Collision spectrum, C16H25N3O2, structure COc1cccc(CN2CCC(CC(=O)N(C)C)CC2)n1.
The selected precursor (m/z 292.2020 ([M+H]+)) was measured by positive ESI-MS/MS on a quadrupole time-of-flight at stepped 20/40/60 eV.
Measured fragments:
mz,intensity,formula
72.045,53,C3H6NO+
110.061,29,C6H8NO+
122.061,129,C7H8NO+
140.108,36,C8H14NO+
154.124,105,C9H16NO+
203.119,133,C12H15N2O+
247.145,281,C14H19N2O2+
292.204,999,C16H26N3O2+
Ion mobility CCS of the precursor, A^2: 168.6
